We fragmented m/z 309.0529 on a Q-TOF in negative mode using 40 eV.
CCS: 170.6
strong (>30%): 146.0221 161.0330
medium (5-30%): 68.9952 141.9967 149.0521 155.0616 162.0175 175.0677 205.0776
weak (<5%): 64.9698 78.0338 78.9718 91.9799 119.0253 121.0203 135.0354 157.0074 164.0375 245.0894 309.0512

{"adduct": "[M-H]-", "candidate_formulas": "C13H11FN2O6 (+0.2 ppm), C11H13F3N2O3S (+0.9 ppm), C7H12F2N8S2 (+2.4 ppm), C8H11F5N2O5 (+4.4 ppm), C15H11N4O2P (-5.8 ppm); 79 CHNOPSFCl formulas within 10 ppm", "formula": "C11H13F3N2O3S", "precursor_ion": "C11H12F3N2O3S-", "smiles": "FC(F)(F)c1ncccc1S(=O)(=O)NCC1CCCO1", "name": "N-[(oxolan-2-yl)methyl]-2-(trifluoromethyl)pyridine-3-sulfonamide"}
